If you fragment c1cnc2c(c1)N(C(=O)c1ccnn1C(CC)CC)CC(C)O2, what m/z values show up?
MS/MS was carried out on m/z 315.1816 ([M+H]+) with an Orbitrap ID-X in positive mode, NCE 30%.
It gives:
95.0240 (93) [C4H3N2O+] 111.0553 (13) 113.0345 (36) 135.0553 (3) [C7H7N2O+] 151.0867 (12) [C8H11N2O+] 165.1023 (100) [C9H13N2O+] 183.1130 (6) 205.1338 (3) [C12H17N2O+] 245.1037 (7) [C12H13N4O2+] 315.1818 (7) [C17H23N4O2+]
